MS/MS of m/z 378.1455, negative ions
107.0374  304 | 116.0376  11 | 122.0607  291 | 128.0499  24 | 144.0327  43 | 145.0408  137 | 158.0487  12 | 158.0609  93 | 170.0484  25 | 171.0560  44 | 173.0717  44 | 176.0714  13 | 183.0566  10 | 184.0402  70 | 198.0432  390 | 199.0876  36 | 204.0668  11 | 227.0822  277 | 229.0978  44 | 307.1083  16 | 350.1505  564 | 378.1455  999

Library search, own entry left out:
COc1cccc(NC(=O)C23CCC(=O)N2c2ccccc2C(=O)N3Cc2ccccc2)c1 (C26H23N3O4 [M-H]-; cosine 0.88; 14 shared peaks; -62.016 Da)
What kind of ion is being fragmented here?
[M-H]-
Which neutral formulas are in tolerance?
C21H21N3O4 (-1.1 ppm), C11H27F2N5O3S2 (+1.2 ppm), C12H26N7O3PS (-7.3 ppm); 91 CHNOPSFCl formulas within 10 ppm
Assigned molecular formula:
C21H21N3O4
Formula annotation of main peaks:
350.1505 C20H20N3O3-; 198.0432 C11H6N2O2-; 107.0374 C6H5NO-
Chemotaxonomic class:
Organic acids and derivatives / Carboxylic acids and derivatives
Proposed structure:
C(C)N1C(=O)c2ccccc2N2C(=O)CCC12C(=O)Nc1cccc(OC)c1
Which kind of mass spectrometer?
Bruker timsTOF Pro 2
CE:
stepped 20/40/60 eV
Collision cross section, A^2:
189.7
